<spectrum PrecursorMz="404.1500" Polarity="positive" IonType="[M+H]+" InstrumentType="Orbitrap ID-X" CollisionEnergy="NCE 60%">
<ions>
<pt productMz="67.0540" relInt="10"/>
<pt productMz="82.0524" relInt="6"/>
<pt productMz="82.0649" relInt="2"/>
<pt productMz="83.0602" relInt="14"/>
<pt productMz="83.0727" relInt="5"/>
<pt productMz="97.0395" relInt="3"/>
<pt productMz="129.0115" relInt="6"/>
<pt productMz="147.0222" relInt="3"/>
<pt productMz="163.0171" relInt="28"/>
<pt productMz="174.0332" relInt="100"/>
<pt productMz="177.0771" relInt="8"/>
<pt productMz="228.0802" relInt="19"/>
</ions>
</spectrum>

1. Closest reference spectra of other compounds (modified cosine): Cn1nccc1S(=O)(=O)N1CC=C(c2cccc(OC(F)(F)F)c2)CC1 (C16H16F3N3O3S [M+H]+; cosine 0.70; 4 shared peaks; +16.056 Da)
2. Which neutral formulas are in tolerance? C16H29Cl2F2N3S (0.0 ppm), C17H21N7O3S (+0.2 ppm), C12H28Cl2N7O2P (+2.0 ppm), C16H26ClN5O3S (-4.4 ppm); 63 CHNOPSFCl formulas within 5 ppm
3. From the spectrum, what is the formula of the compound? C17H21N7O3S
4. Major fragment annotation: 228.0802 C9H14N3O2S+; 177.0771 C8H9N4O+; 174.0332 C5H8N3O2S+; 83.0602 C4H7N2+; 67.0540 C5H7+
5. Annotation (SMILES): c1(-c2cnn(C)c2)cnc(OC2CCN(S(=O)(=O)c3nccn3C)CC2)nc1
